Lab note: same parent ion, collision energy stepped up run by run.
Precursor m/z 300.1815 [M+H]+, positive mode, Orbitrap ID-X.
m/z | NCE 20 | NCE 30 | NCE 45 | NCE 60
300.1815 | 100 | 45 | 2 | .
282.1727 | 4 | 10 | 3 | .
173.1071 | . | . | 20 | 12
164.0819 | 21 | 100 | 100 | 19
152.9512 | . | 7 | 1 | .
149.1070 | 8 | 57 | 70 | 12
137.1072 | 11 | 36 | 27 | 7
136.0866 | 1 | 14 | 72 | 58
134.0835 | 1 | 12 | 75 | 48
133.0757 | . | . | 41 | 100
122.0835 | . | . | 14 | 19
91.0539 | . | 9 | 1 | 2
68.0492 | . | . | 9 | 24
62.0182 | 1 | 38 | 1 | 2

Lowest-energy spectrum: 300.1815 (C16H22N5O+) on top. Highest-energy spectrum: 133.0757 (C8H9N2+) on top.
{"fragments": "173.1071 C11H13N2+; 164.0819 C8H10N3O+; 149.1070 C9H13N2+; 137.1072 C8H13N2+; 136.0866 C7H10N3+; 134.0835 C8H10N2+; 133.0757 C8H9N2+; 122.0835 C7H10N2+", "formula": "C16H21N5O", "smiles": "Cc1nc2n(n1)CC(C(=O)Nc1ccccc1N(C)C)CC2"}
